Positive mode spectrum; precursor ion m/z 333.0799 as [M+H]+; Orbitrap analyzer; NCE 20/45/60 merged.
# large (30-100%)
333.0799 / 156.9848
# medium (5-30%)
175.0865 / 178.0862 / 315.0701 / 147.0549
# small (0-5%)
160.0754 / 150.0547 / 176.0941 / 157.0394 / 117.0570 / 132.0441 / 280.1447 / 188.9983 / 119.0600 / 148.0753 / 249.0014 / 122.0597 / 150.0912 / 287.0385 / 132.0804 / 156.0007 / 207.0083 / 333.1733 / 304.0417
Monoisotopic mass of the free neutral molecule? 332.0728. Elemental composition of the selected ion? C17H15ClFN2O2+. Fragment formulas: 315.0701 C17H13ClFN2O+, 175.0865 C10H11N2O+, 160.0754 C10H10NO+, 156.9848 C7H3ClFO+, 147.0549 C8H7N2O+. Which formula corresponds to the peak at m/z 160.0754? C10H10NO+. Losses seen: H2O (water) to 315.0701. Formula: C17H14ClFN2O2. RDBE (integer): 11. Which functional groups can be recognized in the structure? amide; lactam; benzene ring; aryl fluoride; aryl chloride. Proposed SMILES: O=C1Cc2cc(NC(=O)c3c(F)cccc3Cl)ccc2N1CC.
